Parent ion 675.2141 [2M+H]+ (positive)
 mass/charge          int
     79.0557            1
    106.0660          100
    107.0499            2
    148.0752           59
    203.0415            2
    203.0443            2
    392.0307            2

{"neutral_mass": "337.1038", "formula": "C16H14F3N3O2", "groups": "amide; benzene ring; pyridine; trifluoromethyl", "smiles": "CC(=O)Nc1ccc(CNC(=O)c2ccc(C(F)(F)F)cn2)cc1", "name": "N-[(4-acetamidophenyl)methyl]-5-(trifluoromethyl)pyridine-2-carboxamide", "instrument": "Bruker timsTOF Pro 2", "collision_energy": "60 eV", "ccs": "234.6"}
